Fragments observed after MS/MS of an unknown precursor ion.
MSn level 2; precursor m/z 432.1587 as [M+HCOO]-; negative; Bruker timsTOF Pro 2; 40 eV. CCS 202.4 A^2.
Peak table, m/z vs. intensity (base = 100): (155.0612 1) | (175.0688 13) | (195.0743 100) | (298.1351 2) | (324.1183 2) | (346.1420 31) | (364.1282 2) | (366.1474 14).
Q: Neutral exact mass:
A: 387.1592
Q: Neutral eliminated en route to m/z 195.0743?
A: C9H16FNO3S
Q: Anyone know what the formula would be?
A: C18H24F3N3OS
Q: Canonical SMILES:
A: CSC1CCCC(NC(=O)C2CCc3nc(C)nc(C(F)(F)F)c3C2)C1
